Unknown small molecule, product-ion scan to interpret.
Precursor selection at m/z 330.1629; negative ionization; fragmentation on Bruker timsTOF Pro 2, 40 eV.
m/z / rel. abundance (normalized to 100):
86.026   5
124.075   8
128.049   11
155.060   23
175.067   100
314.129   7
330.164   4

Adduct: [M-H]-
Formula: C18H22FN3O2
Smiles: Cc1cnn(-c2ccc(C(C)NC(=O)C3CCOCC3)cc2F)c1
